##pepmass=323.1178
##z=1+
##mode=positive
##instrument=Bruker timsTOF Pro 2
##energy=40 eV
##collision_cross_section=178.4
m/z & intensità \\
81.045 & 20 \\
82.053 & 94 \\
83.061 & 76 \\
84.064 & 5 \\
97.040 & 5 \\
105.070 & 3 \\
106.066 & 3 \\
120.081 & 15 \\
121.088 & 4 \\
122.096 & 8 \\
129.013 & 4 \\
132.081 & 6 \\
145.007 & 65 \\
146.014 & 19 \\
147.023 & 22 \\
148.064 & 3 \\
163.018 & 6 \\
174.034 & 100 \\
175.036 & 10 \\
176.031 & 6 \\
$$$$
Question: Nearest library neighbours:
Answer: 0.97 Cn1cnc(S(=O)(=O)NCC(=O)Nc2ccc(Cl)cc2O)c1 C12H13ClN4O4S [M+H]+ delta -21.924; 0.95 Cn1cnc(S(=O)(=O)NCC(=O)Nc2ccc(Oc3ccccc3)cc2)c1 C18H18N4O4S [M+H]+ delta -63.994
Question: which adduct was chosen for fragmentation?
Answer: [M+H]+
Question: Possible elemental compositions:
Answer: C14H18N4O3S (+1.7 ppm), C19H15FN2O2 (-3.8 ppm), C14H18F4N2S (-6.7 ppm), C8H18ClF3N6O2 (-8.3 ppm), C10H20F2O9 (+9.3 ppm); 60 CHNOPSFCl formulas within 10 ppm
Question: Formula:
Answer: C14H18N4O3S
Question: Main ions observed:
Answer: 145.007 C4H5N2O2S+; 132.081 C9H10N+; 129.013 C4H5N2OS+; 122.096 C8H12N+; 120.081 C8H10N+; 83.061 C4H7N2+; 82.053 C4H6N2+; 81.045 C4H5N2+
Question: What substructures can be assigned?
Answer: amide; sulfonamide; benzene ring; imidazole
Question: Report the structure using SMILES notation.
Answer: CCc1ccc(NC(=O)CNS(=O)(=O)c2cn(C)cn2)cc1
